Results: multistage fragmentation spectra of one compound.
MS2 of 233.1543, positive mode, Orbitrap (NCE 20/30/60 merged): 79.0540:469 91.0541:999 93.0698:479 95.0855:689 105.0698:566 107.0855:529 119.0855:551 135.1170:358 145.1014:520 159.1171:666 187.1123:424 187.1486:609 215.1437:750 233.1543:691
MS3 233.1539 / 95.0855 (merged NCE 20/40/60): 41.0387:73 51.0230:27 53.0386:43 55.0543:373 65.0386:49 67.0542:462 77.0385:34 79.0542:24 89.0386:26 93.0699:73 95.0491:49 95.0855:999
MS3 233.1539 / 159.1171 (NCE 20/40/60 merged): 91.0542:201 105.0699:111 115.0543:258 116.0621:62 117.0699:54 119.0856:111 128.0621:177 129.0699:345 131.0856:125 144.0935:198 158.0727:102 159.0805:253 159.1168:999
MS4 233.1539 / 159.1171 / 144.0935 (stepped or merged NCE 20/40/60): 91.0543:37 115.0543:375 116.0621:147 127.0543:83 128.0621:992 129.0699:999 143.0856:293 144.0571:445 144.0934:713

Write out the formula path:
C15H21O2+, minus C8H10O2 gives C7H11+
C15H21O2+, minus C3H6O2 gives C12H15+, minus CH3 gives C11H12+
Which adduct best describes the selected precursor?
[M+H-H2O]+
Which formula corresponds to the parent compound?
C15H22O3
Structure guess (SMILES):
C=CC(C)(O)CCC=C(C)C1CC=C(C)C(=O)O1
